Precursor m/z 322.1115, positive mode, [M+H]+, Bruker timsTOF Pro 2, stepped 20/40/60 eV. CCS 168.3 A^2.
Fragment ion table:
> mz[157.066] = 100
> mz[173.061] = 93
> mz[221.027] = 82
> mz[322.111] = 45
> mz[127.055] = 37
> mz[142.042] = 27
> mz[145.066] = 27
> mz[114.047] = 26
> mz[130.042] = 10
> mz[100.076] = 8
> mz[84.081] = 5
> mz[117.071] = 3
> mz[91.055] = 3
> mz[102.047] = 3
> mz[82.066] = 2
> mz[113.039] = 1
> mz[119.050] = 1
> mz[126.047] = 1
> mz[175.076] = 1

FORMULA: C16H19NO4S
NAME: {1-[(4-methoxynaphthalen-1-yl)sulfonyl]pyrrolidin-3-yl}methanol
SMILES: COc1ccc(S(=O)(=O)N2CCC(CO)C2)c2ccccc12
